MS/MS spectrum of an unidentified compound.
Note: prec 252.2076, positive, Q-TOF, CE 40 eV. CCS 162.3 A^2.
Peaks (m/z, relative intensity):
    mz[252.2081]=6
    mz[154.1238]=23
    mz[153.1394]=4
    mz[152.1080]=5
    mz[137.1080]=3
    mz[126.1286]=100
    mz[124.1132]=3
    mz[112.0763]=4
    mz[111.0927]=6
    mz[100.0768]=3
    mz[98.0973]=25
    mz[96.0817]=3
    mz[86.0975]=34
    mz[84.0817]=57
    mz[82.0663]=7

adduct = [M+H]+
neutral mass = 251.1998
precursor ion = C14H26N3O+
fragments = 154.1238 C9H16NO+; 126.1286 C8H16N+; 98.0973 C6H12N+; 86.0975 C5H12N+; 84.0817 C5H10N+
formula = C14H25N3O
rdbe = 4
smiles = CCCN1CCCC(C(=O)NC(CC)CC#N)C1
